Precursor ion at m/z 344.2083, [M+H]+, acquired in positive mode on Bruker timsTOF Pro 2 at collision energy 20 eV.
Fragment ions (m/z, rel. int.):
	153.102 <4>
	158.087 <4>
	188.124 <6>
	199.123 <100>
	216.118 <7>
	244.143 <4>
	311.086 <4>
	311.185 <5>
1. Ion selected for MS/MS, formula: C18H26N5O2+
2. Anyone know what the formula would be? C18H25N5O2
3. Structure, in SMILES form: n1(Cc2ccccc2)nc(C)c(CNC(=O)CN(C)CC(N)=O)c1C
